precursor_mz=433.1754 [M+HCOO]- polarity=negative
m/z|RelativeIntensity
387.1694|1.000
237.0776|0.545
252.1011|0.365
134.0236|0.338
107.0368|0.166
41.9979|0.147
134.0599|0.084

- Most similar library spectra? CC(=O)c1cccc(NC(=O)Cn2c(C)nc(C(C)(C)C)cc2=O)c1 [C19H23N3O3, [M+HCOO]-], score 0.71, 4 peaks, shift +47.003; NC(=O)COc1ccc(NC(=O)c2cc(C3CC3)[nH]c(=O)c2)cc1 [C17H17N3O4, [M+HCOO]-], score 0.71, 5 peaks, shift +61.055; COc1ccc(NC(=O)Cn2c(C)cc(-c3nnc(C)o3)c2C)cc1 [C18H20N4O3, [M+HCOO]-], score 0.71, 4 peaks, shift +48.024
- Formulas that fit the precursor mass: C13H26F2N4O7 (+0.6 ppm), C17H29FN4OS2 (+1.3 ppm), C24H24N2O3 (-3.9 ppm); 49 CHNOPSFCl formulas within 5 ppm
- Molecular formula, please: C24H24N2O3
- Fragment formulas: 387.1694 C24H23N2O3-; 252.1011 C16H14NO2-; 134.0599 C8H8NO-; 134.0236 C7H4NO2-; 107.0368 C6H5NO-; 41.9979 CNO-
- Canonical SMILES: COc1ccc(NC(=O)C(Cc2ccccc2)NC(=O)c2ccc(C)cc2)cc1
- Which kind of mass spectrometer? Orbitrap ID-X
- Which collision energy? stepped or merged NCE 15/20/60
